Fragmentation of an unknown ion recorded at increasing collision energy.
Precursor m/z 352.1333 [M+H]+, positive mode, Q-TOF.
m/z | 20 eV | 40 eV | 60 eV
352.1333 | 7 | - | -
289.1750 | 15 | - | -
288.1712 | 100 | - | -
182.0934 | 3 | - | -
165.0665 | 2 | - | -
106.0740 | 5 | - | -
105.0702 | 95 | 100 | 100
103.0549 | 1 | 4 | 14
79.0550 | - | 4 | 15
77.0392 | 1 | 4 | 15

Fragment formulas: 105.0702 C8H9+; 103.0549 C8H7+; 79.0550 C6H7+; 77.0392 C6H5+
Based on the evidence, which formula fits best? C16H21N3O4S
Proposed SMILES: Cc1cccc(CS(=O)(=O)NCC2CCC(c3nc(C)no3)O2)c1
